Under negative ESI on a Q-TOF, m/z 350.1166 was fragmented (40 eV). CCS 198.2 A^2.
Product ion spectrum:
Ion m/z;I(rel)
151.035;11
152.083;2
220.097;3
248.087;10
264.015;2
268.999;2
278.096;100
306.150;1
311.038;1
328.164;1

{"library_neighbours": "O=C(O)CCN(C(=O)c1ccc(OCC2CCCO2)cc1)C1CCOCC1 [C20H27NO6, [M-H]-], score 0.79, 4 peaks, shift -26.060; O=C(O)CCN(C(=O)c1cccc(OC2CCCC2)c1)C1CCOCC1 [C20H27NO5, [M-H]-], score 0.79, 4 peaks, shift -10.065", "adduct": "[M-H]-", "neutral_mass": "351.1237", "candidate_formulas": "C18H22ClNO4 (+0.4 ppm), C16H21N3O4S (-4.0 ppm), C8H23ClFN7O3S (-4.8 ppm), C19H17N3O4 (+5.6 ppm); 78 CHNOPSFCl formulas within 10 ppm", "formula": "C18H22ClNO4", "precursor_ion": "C18H21ClNO4-", "fragments": "278.096 C15H17ClNO2-, 248.087 C14H15ClNO-, 220.097 C12H14NO3-", "smiles": "O=C(O)CCN(C(=O)C1CC1c1cccc(Cl)c1)C1CCOCC1"}
